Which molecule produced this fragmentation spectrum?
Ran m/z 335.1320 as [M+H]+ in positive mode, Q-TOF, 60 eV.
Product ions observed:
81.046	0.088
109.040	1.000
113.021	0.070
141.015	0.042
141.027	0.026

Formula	C16H16F2N4O2
Smiles	Cn1cnc(C(=O)N2CCN(C(=O)c3ccc(F)c(F)c3)CC2)c1
